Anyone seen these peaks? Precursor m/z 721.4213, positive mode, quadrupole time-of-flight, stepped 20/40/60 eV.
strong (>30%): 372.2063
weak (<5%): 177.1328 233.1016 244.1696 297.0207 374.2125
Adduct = [2M+Na]+
Formula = C19H28FN3O2
Rdbe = 7
Smiles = C=C(C)CN1CCC(NC(=O)NC(C)c2c(F)cccc2OC)CC1
Name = 3-[1-(2-fluoro-6-methoxyphenyl)ethyl]-1-[1-(2-methylprop-2-en-1-yl)piperidin-4-yl]urea
